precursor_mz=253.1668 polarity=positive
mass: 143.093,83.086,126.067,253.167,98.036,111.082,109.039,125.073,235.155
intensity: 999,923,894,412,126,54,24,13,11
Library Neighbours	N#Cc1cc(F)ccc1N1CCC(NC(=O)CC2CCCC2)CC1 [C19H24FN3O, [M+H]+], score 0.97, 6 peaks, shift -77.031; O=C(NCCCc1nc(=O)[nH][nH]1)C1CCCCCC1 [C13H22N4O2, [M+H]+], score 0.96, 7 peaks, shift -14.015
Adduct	[M+H]+
Neutral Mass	252.1586
Formula	C12H20N4O2
Fragments	143.093 C5H11N4O+; 126.067 C5H8N3O+; 83.086 C6H11+
Rdbe	5
Smiles	O=C(NCCCc1n[nH]c(=O)[nH]1)C1CCCCC1
Instrument	Bruker timsTOF Pro 2
Collision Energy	stepped 20/40/60 eV
Ccs	164.5
